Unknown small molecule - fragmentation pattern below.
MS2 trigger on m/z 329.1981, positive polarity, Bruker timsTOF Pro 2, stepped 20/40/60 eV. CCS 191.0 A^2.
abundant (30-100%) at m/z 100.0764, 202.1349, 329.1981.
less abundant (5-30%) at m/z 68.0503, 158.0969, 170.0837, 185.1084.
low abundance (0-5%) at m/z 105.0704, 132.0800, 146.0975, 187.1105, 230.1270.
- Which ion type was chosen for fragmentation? [M+H]+
- What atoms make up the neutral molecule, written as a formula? C18H24N4O2
- What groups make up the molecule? amide, methoxy, secondary amine, benzene ring, pyrrolidine, pyrazole
- SMILES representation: c1cc(C)c(-n2ncc(NC(=O)C3CC(OC)CN3)c2C)cc1C
